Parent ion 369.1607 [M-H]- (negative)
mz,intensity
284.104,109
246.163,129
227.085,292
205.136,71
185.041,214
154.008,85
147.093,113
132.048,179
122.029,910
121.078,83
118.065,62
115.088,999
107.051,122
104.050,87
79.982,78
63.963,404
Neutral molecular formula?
C16H26N4O4S
Main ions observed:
227.085 C10H15N2O2S-, 205.136 C12H17N2O-, 122.029 C3H8NO2S-, 118.065 C8H8N-, 115.088 C5H11N2O-, 104.050 C7H6N-, 79.982 H2NO2S-, 63.963 O2S-
Resolved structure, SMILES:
CCCC(NC(N)=O)C(=O)NCc1cccc(S(=O)(=O)NC(C)C)c1
MS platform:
Bruker timsTOF Pro 2
Energy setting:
60 eV
Collision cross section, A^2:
181.3
